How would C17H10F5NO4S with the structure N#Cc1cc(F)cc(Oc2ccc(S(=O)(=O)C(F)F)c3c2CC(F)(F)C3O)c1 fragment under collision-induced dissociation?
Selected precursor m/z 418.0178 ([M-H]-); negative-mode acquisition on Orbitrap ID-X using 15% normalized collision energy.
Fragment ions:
peakList = [
    (347.0057,102),
    (348.0132,999),
    (398.0102,910,"C17H8F4NO4S-")
]
